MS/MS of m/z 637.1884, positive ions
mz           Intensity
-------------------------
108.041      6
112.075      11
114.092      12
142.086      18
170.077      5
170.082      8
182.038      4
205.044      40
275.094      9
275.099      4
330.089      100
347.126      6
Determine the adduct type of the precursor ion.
[2M+Na]+
Neutral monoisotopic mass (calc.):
307.0991
Formula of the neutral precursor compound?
C14H17N3O3S
Report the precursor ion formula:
C28H34N6NaO6S2+
Annotation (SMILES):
Cc1cc(C(=O)NCCCC(=O)O)c(C)n1-c1nccs1
MS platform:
Bruker timsTOF Pro 2
Which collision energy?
60 eV
CCS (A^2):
241.7
